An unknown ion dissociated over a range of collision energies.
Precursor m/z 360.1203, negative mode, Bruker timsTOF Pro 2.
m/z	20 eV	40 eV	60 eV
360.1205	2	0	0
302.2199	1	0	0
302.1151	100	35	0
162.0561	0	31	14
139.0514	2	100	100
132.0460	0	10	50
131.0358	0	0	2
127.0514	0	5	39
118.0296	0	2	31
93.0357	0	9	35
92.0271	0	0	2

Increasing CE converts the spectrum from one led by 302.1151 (C15H16N3O4-) to one led by 139.0514 (C6H7N2O2-).
Q: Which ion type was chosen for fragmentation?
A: [M-H]-
Q: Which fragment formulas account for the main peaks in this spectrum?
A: 302.1151 C15H16N3O4-; 162.0561 C9H8NO2-; 139.0514 C6H7N2O2-; 132.0460 C8H6NO-; 127.0514 C5H7N2O2-; 118.0296 C7H4NO-; 93.0357 C6H5O-
Q: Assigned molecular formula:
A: C17H19N3O6
Q: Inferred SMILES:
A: CCN1C(=O)C2CN(C(=O)c3ccc(OCC(=O)O)cc3)CCN2C1=O
